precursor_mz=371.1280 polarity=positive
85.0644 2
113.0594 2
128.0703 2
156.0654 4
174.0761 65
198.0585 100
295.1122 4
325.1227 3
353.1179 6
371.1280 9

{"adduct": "[M+H]+", "formula": "C16H22N2O6S", "rdbe": "7", "smiles": "CC(NC(=O)C1(C(=O)O)CCOCC1)c1cccc(NS(C)(=O)=O)c1", "instrument": "Orbitrap ID-X", "collision_energy": "NCE 15"}
